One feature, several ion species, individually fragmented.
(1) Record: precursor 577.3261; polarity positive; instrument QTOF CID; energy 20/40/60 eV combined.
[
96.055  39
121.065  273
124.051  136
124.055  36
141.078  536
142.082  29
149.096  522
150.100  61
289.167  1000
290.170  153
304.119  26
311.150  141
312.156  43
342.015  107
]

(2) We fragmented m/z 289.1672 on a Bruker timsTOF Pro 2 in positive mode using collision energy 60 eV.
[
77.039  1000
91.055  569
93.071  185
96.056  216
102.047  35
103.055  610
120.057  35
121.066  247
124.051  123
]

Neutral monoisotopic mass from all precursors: 288.1594 from 577.3261 as [2M+H]+; 288.1599 from 289.1672 as [M+H]+.
FORMULA	C15H20N4O2
FRAGMENTS	from the [2M+H]+ precursor, 289.167 C15H21N4O2+, 149.096 C10H13O+, 141.078 C5H9N4O+, 124.051 C5H6N3O+, 121.065 C8H9O+
SMILES	CCOc1cccc(C(C)NC(=O)Cc2nc(C)n[nH]2)c1
